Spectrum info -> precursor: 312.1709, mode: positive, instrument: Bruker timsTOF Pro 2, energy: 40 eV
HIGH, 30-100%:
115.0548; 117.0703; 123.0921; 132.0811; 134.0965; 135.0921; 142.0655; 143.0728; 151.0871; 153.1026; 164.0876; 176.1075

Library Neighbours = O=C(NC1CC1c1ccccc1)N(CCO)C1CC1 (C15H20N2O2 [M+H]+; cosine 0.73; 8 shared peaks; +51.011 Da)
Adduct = [M+H]+
Candidate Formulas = C18H21N3O2 (+0.8 ppm), C12H27Cl2N5 (-2.3 ppm), C8H22FN9OS (-5.1 ppm), C16H20F3N3 (+8.6 ppm); 25 CHNOPSFCl formulas within 10 ppm
Formula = C18H21N3O2
Smiles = Cn1nccc1C1OCCC1C(=O)NCC1Cc2ccccc21
